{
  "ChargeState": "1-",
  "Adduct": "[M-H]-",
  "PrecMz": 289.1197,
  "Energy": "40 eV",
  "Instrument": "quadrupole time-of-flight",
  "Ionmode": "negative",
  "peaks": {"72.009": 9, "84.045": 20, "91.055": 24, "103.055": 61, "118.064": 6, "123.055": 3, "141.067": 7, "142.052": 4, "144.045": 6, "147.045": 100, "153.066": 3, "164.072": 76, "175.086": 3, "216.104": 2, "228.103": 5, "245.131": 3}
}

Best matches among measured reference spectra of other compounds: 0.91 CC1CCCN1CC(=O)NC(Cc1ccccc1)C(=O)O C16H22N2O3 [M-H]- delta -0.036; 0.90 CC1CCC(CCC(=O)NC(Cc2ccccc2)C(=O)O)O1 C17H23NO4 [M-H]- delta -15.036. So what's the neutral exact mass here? 290.1267. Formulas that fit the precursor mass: C15H18N2O4 (+1.1 ppm), C14H23ClO4 (-5.2 ppm), C6H17F3N8S (+7.2 ppm), C13H17F3N2O2 (+9.5 ppm); 28 CHNOPSFCl formulas within 10 ppm. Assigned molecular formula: C15H18N2O4. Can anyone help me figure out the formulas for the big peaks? 164.072 C9H10NO2-, 147.045 C9H7O2-, 103.055 C8H7-, 91.055 C7H7-, 84.045 C4H6NO-. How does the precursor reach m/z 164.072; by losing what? C6H7NO2. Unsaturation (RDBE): 8. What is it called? (2S)-2-[2-(2-oxopyrrolidin-1-yl)acetamido]-3-phenylpropanoic acid. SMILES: O=C(CN1CCCC1=O)NC(Cc1ccccc1)C(=O)O.
